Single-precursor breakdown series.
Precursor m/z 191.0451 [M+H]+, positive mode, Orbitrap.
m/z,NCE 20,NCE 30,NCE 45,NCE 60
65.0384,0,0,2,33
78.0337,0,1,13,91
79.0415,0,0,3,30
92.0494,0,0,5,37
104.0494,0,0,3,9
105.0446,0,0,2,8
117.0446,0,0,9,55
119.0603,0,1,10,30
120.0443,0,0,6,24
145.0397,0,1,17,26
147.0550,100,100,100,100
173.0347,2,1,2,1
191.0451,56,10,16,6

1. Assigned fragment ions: 147.0550 C8H7N2O+, 145.0397 C8H5N2O+, 119.0603 C7H7N2+, 117.0446 C7H5N2+
2. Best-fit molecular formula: C9H6N2O3
3. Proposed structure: C(=O)(O)c1c[nH]c2ccncc2c1=O
4. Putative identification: 4-HYDROXY-1,6-NAPHTHYRIDINE-3-CARBOXYLIC ACID
